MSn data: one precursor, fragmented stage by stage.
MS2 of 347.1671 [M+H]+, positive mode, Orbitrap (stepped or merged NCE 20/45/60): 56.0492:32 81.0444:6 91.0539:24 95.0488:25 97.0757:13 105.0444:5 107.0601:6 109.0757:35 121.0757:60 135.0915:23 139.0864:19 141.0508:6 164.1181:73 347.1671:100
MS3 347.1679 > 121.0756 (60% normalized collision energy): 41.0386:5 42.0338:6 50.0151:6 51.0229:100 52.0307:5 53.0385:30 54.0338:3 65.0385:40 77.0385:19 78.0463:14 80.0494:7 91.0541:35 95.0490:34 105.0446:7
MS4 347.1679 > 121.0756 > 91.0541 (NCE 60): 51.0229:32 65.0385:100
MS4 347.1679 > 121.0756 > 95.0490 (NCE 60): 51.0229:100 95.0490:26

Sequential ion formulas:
C18H21F2N4O+ -(C11H12F2N2O)-> C7H9N2+ -(H2N2)-> C7H7+
Empirical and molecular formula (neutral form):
C18H20F2N4O
Propose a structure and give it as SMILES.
O=C(NC(c1ccccc1)C(F)F)N1CCn2nc(C3CC3)cc2C1
